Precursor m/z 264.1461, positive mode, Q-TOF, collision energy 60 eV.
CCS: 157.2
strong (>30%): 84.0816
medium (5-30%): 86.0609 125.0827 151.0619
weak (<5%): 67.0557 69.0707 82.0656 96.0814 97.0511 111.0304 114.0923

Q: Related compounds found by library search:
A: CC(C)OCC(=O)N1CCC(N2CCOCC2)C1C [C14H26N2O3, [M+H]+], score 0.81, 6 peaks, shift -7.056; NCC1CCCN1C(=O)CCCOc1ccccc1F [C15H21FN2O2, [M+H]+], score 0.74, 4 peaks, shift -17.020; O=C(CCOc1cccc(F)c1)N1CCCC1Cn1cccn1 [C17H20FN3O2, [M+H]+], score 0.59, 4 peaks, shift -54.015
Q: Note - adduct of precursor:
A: [M+H]+
Q: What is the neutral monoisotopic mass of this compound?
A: 263.1382
Q: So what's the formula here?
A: C12H17N5O2
Q: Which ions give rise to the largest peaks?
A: 151.0619 C6H7N4O+; 86.0609 C4H8NO+; 84.0816 C5H10N+
Q: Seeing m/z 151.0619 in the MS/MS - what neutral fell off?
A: C6H11NO
Q: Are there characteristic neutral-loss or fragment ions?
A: 84.0816 = tetrahydropyridinium (piperidine type)
Q: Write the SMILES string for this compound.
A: O=C1NCCCC1(C)C(=O)Nc1nncn1C1CC1
Q: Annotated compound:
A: N-(4-cyclopropyl-4H-1,2,4-triazol-3-yl)-3-methyl-2-oxopiperidine-3-carboxamide
